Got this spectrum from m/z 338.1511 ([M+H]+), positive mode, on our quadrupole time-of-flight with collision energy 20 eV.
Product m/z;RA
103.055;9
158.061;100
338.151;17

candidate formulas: C19H19N3O3 (+3.5 ppm), C17H16FN7 (-3.9 ppm), C13H20N7O2P (+6.6 ppm), C12H16FN9O2 (+8.1 ppm), C24H19NO (-8.4 ppm); 48 CHNOPSFCl formulas within 10 ppm
formula: C19H19N3O3
fragments: 158.061 C10H8NO+
name: methyl 1-[(5-phenyl-1,3-oxazol-2-yl)methyl]-4,5,6,7-tetrahydro-1H-indazole-4-carboxylate
smiles: COC(=O)C1CCCc2c1cnn2Cc1ncc(-c2ccccc2)o1
